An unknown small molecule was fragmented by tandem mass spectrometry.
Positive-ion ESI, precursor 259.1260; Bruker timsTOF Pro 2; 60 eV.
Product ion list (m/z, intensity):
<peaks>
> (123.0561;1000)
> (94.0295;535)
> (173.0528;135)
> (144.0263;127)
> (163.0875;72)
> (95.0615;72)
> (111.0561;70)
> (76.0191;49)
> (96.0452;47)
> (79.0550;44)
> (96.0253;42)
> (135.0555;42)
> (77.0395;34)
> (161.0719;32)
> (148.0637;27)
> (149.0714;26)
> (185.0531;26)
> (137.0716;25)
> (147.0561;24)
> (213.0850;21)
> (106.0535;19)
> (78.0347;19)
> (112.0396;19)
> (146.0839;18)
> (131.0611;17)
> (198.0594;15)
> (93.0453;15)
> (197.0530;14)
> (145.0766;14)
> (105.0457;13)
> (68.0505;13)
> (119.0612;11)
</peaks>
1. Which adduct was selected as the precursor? [M+H]+
2. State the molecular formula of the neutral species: C12H16F2N2O2
3. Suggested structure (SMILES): OCCC1CCCN1c1ccc(OC(F)F)cn1
